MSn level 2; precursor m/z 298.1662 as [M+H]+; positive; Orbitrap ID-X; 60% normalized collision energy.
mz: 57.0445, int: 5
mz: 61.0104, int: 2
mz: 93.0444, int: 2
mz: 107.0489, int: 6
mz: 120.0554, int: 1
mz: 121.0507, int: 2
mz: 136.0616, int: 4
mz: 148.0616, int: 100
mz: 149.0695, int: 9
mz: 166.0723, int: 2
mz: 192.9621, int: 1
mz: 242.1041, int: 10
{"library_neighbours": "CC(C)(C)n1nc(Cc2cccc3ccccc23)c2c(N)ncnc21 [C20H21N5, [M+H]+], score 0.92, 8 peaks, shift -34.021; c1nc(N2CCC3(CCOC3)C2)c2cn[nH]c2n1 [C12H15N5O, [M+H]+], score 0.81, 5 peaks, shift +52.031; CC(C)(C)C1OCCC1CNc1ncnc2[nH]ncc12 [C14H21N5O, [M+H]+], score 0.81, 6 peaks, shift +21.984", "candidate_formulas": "C16H19N5O (-0.1 ppm), C12H24FNO6 (+0.5 ppm), C11H19F4N5 (+4.3 ppm), C15H23NO5 (+4.4 ppm); 9 CHNOPSFCl formulas within 5 ppm", "formula": "C16H19N5O", "groups": "phenol, benzene ring, pyrazole, pyrimidine", "smiles": "CC(C)(C)n1nc(Cc2ccccc2O)c2c(N)ncnc21", "name": "2OH-BNPP1"}
